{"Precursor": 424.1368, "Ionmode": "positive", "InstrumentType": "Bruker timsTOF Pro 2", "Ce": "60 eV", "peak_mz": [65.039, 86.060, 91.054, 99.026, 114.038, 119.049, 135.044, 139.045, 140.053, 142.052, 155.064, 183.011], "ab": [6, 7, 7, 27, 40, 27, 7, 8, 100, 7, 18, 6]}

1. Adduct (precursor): [M+H]+
2. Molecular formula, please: C19H25N3O4S2
3. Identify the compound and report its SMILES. Cc1nc(C)c(C(C)NC(=O)c2cc(S(=O)(=O)N3CCOCC3)ccc2C)s1
